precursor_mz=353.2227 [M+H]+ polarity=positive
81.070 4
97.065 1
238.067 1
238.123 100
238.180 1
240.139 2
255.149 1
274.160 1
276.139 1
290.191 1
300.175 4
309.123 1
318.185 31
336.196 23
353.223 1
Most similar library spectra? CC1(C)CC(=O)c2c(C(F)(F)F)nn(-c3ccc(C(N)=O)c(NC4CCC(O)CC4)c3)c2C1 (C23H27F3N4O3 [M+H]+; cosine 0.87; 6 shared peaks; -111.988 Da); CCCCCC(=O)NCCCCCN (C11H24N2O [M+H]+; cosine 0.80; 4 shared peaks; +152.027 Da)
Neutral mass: 352.2151
Write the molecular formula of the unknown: C22H28N2O2
What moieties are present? amide, alcohol, aniline nitrogen, benzene ring
What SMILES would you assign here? CC(C)c1ccc(-c2ccc(NC3CCC(O)CC3)c(C(N)=O)c2)cc1
Compound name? Grp94 Inhibitor-1
MS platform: Orbitrap ID-X
CE: NCE 30%
